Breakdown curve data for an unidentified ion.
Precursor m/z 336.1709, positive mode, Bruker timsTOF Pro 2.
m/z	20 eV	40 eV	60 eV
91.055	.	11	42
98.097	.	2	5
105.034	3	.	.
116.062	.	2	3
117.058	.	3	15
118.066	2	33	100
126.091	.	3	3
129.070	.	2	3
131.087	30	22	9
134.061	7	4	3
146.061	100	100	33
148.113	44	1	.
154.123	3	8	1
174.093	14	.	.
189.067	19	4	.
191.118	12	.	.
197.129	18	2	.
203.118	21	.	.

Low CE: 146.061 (C9H8NO+) most intense. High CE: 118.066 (C8H8N+) most intense.
Adduct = [M+H]+
Fragments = 203.118 C12H15N2O+, 191.118 C11H15N2O+, 189.067 C10H9N2O2+, 174.093 C11H12NO+, 148.113 C10H14N+, 146.061 C9H8NO+, 131.087 C10H11+, 118.066 C8H8N+
Formula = C20H21N3O2
Smiles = O=C1Cc2cc(CNC(=O)NCC3CC3c3ccccc3)ccc2N1
